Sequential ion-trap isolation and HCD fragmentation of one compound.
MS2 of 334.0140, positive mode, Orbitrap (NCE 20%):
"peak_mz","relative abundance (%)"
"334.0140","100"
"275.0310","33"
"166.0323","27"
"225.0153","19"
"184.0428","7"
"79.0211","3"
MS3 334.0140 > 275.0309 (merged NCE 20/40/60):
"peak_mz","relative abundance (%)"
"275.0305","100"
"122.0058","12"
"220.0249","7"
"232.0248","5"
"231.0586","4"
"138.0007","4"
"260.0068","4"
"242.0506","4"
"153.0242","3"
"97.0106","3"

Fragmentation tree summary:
C14H12N3OS3+ -(CHNS)-> C13H11N2OS2+
{"adduct": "[M+H]+", "formula": "C14H11N3OS3", "smiles": "Cc1sc2nc3n(c(=O)c2c1C)N=C(c1cccs1)CS3", "name": "7,8-dimethyl-2-(2-thienyl)-3H,9H-thieno[2',3':4,5]pyrimido[2,1-b][1,3,4]thiadiazin-9-one"}
